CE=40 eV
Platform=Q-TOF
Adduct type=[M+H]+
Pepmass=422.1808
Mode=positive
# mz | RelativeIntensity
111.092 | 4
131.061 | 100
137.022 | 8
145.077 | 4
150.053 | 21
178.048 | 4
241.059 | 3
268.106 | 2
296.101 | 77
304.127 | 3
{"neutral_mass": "421.1726", "fragments": "304.127 C13H17F3N3O2+; 296.101 C14H13F3N3O+; 178.048 C7H7F3NO+; 150.053 C6H7F3N+; 111.092 C6H11N2+", "formula": "C20H22F3N5O2", "smiles": "C(C(=O)N(CC)CCC#N)N1CCC(c2nc(-c3ccccc3)no2)(C(F)(F)F)C1", "name": "N-(2-cyanoethyl)-N-ethyl-2-[3-(3-phenyl-1,2,4-oxadiazol-5-yl)-3-(trifluoromethyl)pyrrolidin-1-yl]acetamide"}
